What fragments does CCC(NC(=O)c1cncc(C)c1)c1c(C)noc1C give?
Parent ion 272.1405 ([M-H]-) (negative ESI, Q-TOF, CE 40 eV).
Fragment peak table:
Large: 92.0504 135.0566
Medium: 96.0464 136.0411 228.0782
Small: 78.0343 159.0562 228.0167
